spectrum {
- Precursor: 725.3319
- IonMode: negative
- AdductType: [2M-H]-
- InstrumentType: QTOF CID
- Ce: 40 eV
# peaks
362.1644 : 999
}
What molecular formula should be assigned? C20H21N5O2.
